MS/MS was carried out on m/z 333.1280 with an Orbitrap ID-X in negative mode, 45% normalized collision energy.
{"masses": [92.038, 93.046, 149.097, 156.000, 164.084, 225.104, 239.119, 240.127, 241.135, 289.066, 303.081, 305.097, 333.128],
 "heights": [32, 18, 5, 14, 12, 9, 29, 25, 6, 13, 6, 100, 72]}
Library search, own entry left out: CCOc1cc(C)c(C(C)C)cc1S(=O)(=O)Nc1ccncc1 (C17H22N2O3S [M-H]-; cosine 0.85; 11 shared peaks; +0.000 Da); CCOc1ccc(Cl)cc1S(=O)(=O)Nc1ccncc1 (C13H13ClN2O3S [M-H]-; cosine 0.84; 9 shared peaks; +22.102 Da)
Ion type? [M-H]-
Suggest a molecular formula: C17H22N2O3S
Interpreted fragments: 305.097 C15H17N2O3S-; 93.046 C5H5N2-; 92.038 C5H4N2-
What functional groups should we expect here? sulfonamide, benzene ring, pyridine
Output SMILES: CCOc1ccc(C(C)(C)C)cc1S(=O)(=O)Nc1ccncc1
